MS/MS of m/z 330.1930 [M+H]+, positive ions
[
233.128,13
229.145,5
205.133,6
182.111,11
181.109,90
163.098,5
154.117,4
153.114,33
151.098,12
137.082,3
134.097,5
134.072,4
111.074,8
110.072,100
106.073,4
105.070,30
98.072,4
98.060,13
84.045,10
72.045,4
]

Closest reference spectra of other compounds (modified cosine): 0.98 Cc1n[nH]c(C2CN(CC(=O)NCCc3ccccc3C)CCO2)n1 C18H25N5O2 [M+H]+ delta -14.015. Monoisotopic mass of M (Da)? 329.1852. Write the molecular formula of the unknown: C17H23N5O2. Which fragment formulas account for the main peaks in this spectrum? 181.109 C8H13N4O+, 153.114 C7H13N4+, 110.072 C5H8N3+. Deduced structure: Cc1n[nH]c(C2CN(CC(=O)NCCc3ccccc3)CCO2)n1. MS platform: Bruker timsTOF Pro 2. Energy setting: 40 eV. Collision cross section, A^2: 177.5.
